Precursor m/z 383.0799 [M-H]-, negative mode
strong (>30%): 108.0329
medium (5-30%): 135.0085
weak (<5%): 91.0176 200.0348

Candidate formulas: C20H17ClN2O4 (-1.3 ppm), C20H20Cl2F2O (+3.3 ppm), C13H23Cl2N4O3P (-3.4 ppm), C16H18F2N4OS2 (-4.8 ppm), C11H13F5N8S (-8.4 ppm); 182 CHNOPSFCl formulas within 10 ppm. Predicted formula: C20H17ClN2O4. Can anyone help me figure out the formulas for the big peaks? 135.0085 C7H3O3-, 108.0329 C5H4N2O-. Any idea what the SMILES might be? COc1ccc(C(=O)Nc2ccc(=O)n(Cc3ccccc3Cl)c2)c(O)c1. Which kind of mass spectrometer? Bruker timsTOF Pro 2. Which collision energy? 60 eV. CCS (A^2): 197.6.
